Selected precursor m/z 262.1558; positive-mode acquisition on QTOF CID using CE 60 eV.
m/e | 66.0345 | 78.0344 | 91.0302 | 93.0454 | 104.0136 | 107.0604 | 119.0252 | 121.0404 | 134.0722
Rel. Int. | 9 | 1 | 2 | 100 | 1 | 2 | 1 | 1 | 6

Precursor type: [M+H]+
What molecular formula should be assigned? C14H19N3O2
2D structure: CCCC1CC1C(=O)Nc1cccc(C(=O)NC)n1
